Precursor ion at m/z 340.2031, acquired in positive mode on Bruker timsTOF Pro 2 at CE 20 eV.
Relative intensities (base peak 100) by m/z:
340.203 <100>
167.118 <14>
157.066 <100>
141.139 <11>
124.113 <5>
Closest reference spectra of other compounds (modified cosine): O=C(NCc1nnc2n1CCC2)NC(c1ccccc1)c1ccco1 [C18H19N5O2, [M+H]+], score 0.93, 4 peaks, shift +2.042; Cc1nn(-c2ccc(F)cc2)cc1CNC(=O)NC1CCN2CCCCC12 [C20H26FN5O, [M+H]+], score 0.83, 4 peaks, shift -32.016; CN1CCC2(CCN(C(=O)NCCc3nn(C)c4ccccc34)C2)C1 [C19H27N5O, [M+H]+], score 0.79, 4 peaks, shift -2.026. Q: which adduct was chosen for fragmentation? [M+H]+. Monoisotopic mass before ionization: 339.1947. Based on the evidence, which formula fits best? C20H25N3O2. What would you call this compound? 1-(1-cyclopropylpiperidin-4-yl)-3-[(furan-2-yl)(phenyl)methyl]urea. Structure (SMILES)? O=C(NC1CCN(C2CC2)CC1)NC(c1ccccc1)c1ccco1.
